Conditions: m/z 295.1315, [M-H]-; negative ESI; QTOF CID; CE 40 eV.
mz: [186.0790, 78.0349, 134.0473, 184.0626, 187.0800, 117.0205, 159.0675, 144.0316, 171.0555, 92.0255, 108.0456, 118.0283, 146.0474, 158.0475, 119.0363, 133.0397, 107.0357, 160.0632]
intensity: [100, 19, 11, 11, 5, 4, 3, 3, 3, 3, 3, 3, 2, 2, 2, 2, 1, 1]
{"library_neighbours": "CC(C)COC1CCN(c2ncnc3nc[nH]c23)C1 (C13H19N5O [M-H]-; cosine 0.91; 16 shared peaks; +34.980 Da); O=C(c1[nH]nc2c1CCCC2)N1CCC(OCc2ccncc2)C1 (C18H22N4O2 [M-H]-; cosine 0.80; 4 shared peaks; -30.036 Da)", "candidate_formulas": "C15H16N6O (+0.7 ppm), C7H17F5N6O (+1.3 ppm), C20H18F2 (+3.8 ppm), C9H18F2N6O3 (-7.0 ppm); 30 CHNOPSFCl formulas within 10 ppm", "formula": "C15H16N6O", "smiles": "c1cc(COC2CCN(c3ncnc4nc[nH]c34)C2)ccn1", "name": "6-{3-[(pyridin-4-yl)methoxy]pyrrolidin-1-yl}-7H-purine"}
